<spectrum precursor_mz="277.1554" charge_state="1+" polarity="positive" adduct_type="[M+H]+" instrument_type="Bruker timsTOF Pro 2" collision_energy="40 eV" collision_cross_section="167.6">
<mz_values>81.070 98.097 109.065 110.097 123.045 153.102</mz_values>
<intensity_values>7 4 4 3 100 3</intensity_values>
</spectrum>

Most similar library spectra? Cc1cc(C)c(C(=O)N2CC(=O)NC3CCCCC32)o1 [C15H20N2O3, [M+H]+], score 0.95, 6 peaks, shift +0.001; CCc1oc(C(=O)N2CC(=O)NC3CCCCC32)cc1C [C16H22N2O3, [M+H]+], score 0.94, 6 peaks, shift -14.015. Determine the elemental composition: C15H20N2O3. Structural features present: amide; lactam; piperazine; furan. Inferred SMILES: Cc1cc(C(=O)N2CC(=O)NC3CCCCC32)oc1C.
